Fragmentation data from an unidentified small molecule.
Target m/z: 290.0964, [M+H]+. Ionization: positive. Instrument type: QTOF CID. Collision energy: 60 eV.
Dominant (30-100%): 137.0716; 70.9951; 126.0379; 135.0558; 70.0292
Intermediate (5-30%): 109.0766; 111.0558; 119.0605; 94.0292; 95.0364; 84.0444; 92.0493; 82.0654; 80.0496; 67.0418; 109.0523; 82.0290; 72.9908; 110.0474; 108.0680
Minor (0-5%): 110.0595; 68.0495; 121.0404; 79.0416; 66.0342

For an [M+H]+ ion, the uncharged species has mass 290.0964 - 1.0073 = 289.0891 Da.
Within 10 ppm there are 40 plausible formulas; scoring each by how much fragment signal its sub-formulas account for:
C11H16FN3O3S -1.8 ppm, 100%
C14H15N3O2S +2.2 ppm, 99%
C12H20NO3PS -3.6 ppm, 93%
C11H19N3O2S2 -9.5 ppm, 99%
Tie-break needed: C14H15N3O2S = C11H16FN3O3S on fragment coverage. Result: C14H15N3O2S (+2.2 ppm, RDBE 9).
So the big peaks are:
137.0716 C7H9N2O+, loss of C7H7NOS
135.0558 C7H7N2O+, loss of C7H9NOS
126.0379 C6H8NS+, loss of C8H8N2O2
109.0766 C6H9N2+, loss of C8H7NO2S
70.0292 C3H4NO+, loss of C11H12N2OS
Substructures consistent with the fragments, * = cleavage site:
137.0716 *N1CCOc2ccncc21
135.0558 *N1CCOc2ccncc21
126.0379 *Cc1csc(CC)n1
Assigned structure CCc1nc(CC(=O)N2CCOc3ccncc32)cs1; molecular formula C14H15N3O2S.
